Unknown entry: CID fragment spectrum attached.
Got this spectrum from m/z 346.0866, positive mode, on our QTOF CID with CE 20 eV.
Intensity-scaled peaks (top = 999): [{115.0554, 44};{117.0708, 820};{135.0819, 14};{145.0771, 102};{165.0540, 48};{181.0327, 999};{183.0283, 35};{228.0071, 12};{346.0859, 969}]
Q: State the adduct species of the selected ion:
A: [M+H]+
Q: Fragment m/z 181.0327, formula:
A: C9H9O2S+
Q: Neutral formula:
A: C16H15N3O4S
Q: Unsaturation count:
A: 11
Q: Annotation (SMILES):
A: Cc1occc1-c1nnc(NS(=O)(=O)c2ccc3c(c2)CCC3)o1
